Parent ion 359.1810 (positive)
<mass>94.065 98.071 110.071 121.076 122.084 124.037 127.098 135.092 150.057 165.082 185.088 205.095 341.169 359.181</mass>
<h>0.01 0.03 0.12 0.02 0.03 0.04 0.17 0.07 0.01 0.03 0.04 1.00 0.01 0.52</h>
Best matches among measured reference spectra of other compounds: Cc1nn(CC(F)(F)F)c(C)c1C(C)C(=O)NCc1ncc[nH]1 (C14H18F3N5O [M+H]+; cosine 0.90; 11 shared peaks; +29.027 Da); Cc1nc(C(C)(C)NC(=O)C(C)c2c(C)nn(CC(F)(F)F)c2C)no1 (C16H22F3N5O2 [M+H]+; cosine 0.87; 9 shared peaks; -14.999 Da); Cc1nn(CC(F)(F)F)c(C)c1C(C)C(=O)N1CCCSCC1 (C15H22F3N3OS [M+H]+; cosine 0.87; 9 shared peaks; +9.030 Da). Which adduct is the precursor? [M+H]+. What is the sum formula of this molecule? C15H21F3N6O. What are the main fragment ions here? 205.095 C9H12F3N2+; 185.088 C9H11F2N2+; 135.092 C8H11N2+; 127.098 C5H11N4+; 110.071 C5H8N3+. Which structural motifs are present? amide, pyrazole, trifluoromethyl. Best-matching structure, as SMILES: c1(CCNC(=O)C(C)c2c(C)nn(CC(F)(F)F)c2C)n[nH]c(C)n1. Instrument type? Bruker timsTOF Pro 2. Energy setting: 20/40/60 eV combined. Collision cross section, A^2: 181.3.
